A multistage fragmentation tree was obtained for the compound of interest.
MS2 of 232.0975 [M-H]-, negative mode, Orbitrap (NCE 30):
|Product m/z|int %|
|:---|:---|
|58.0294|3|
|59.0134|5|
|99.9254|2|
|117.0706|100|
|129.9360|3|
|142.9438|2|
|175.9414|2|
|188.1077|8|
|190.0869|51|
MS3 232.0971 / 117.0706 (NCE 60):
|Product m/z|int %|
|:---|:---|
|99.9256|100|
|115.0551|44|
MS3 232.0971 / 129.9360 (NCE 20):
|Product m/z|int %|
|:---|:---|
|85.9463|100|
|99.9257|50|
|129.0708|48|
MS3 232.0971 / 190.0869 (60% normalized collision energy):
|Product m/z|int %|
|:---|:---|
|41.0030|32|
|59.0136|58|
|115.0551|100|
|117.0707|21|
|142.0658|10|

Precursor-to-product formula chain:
C13H14NO3-, minus C4H5NO3 gives C9H9-
C13H14NO3-, minus C2H2O gives C11H12NO2-
Q: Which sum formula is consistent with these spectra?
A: C13H15NO3
Q: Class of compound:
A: Organoheterocyclic compounds / Tetrahydroisoquinolines
Q: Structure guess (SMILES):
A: CC(=O)N1CCc2ccccc2C1CC(=O)O
